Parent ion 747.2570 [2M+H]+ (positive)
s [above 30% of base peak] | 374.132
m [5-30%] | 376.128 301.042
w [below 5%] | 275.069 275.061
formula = C14H23N5O3S2
instrument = Bruker timsTOF Pro 2
collision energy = 20 eV
ccs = 258.3
